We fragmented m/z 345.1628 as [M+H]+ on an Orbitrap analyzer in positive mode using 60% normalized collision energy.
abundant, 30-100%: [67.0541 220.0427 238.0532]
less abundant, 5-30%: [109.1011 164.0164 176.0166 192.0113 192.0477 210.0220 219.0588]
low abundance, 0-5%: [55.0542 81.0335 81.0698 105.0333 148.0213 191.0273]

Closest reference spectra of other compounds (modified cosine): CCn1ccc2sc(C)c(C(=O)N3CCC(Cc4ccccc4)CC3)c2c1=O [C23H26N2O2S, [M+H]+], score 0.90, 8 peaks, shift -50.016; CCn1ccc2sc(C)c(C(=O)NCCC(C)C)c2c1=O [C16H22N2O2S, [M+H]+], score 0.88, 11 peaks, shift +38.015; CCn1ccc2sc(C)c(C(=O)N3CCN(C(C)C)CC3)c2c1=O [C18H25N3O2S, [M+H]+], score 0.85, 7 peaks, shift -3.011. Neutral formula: C19H24N2O2S. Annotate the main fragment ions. 220.0427 C11H10NO2S+, 164.0164 C8H6NOS+, 67.0541 C5H7+. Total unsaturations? 9. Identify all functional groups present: amide, pyridine, thiophene. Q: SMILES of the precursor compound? N(CCC1=CCCCC1)C(=O)c1c(C)sc2ccn(CC)c(=O)c12. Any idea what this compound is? N-[2-(CYCLOHEX-1-EN-1-YL)ETHYL]-5-ETHYL-2-METHYL-4-OXO-4H,5H-THIENO[3,2-C]PYRIDINE-3-CARBOXAMIDE.
